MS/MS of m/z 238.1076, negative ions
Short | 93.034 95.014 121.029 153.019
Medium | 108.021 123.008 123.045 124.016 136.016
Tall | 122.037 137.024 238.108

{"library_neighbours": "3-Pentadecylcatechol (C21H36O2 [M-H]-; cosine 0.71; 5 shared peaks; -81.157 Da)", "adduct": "[M-H]-", "formula": "C12H17NO4", "class": "Benzenoids > Benzene and substituted derivatives > Phenethylamines", "smiles": "CCOC(=O)C(C)(N)Cc1ccc(O)c(O)c1", "name": "Methyldopate", "instrument": "Orbitrap ID-X, MSn scans merged into one pseudo-MS2", "collision_energy": "stepped or merged NCE 20/30/40/60"}
